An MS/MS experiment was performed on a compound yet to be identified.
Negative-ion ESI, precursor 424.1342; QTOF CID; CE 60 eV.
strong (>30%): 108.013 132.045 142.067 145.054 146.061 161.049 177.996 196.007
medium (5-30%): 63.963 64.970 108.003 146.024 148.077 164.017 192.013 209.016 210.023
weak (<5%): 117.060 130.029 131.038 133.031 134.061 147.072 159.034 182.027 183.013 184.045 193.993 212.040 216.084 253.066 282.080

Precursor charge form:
[M-H]-
Top-ranked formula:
C22H23N3O4S
Propose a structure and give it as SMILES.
CN(CC(=O)Nc1cccc2ccccc12)C(=O)c1cccc(S(=O)(=O)N(C)C)c1
Exam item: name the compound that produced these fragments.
2-{1-[3-(dimethylsulfamoyl)phenyl]-N-methylformamido}-N-(naphthalen-1-yl)acetamide
